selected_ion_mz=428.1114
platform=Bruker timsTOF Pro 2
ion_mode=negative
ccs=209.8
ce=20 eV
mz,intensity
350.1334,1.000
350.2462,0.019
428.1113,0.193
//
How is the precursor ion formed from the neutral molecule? [M-H]-. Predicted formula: C21H23N3O3S2. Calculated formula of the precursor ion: C21H22N3O3S2-. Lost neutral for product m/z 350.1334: CH2O2S. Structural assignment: CC(C)c1ccc(-c2csc(NC(=O)c3ccccc3N(C)S(C)(=O)=O)n2)cc1.
